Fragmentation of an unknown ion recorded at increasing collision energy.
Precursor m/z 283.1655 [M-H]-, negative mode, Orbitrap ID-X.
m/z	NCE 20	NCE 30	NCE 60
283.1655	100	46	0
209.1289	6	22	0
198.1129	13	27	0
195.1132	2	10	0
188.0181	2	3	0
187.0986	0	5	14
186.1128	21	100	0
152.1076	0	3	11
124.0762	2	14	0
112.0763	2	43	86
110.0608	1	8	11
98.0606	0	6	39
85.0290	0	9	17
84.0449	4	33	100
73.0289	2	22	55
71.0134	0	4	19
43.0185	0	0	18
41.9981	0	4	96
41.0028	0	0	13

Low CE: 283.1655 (C14H23N2O4-) most intense. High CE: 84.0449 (C4H6NO-) most intense.
FORMULA	C14H24N2O4
SMILES	CC(O)(CO)CNC(=O)C1CCCN(C(=O)C2CC2)C1
